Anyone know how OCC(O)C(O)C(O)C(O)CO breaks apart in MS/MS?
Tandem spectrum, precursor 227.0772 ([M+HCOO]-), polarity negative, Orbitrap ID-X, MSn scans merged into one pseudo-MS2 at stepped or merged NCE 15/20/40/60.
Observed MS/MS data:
41.0030 99
43.0187 108
44.9979 92
55.0187 141
59.0136 728
71.0136 667
73.0292 111
83.0136 61
85.0292 127
89.0242 455
101.0242 608
119.0347 64
163.0607 159
181.0713 999
